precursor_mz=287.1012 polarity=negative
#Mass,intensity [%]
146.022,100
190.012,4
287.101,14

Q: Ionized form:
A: [M-H]-
Q: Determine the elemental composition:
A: C13H15F3N2O2
Q: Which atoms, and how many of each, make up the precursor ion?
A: C13H14F3N2O2-
Q: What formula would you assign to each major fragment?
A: 146.022 C6H3F3N-
Q: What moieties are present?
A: amide; pyridine; trifluoromethyl
Q: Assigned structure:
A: O=C(NCC1CCCOC1)c1ccc(C(F)(F)F)nc1
Q: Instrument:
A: Orbitrap ID-X
Q: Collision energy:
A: 30% (normalized)
